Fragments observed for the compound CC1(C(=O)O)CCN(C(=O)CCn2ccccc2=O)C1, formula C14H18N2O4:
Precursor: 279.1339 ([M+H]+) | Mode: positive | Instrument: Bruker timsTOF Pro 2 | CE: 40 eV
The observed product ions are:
m/e;relative abundance
78.035;4.0
82.066;3.9
84.082;100.0
96.045;56.6
112.077;27.0
130.087;55.1
138.092;36.5
150.055;12.1
166.087;2.6
184.098;21.0
